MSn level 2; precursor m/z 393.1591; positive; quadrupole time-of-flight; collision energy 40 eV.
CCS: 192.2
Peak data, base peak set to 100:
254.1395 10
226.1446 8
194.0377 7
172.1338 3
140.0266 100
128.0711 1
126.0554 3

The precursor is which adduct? [M+H]+
Determine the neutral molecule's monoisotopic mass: 392.1503
Precursor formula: C20H26ClN2O4+
Deduce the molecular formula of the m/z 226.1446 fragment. C12H20NO3+
What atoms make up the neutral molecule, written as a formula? C20H25ClN2O4
Rings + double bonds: 9
Q: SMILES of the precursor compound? N1(C(=O)C2CC(=O)N(c3ccccc3Cl)C2)CCOCC2(CCOCC2)C1
What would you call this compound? 1-(2-chlorophenyl)-4-{3,8-dioxa-11-azaspiro[5.6]dodecane-11-carbonyl}pyrrolidin-2-one
